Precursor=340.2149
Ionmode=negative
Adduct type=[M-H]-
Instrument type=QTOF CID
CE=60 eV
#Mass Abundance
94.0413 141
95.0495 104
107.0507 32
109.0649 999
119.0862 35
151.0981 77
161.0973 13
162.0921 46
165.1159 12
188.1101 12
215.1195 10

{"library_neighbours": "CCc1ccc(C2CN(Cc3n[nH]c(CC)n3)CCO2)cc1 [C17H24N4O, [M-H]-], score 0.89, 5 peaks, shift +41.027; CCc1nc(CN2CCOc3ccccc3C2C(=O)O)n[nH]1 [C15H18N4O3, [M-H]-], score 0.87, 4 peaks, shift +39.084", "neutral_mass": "341.2216", "candidate_formulas": "C11H29ClFN9 (+1.0 ppm), C19H27N5O (+1.8 ppm), C17H32N3O2P (-3.0 ppm), C11H31N7O3S (+3.7 ppm), C18H31NO5 (+5.7 ppm); 18 CHNOPSFCl formulas within 10 ppm", "formula": "C19H27N5O", "fragments": "162.0921 C10H12NO-; 151.0981 C7H11N4-; 119.0862 C9H11-; 107.0507 C7H7O-; 94.0413 C4H4N3-", "groups": "amide, tertiary amine, benzene ring, piperazine", "smiles": "CCc1nc(CN2CCN(C(=O)c3ccc(C(C)C)cc3)CC2)n[nH]1"}
